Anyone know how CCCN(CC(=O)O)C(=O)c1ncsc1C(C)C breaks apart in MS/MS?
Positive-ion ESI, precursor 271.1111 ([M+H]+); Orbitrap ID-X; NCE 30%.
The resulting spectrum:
strong (>30%): 172.0429
medium (5-30%): 72.0807 126.0372 154.0322
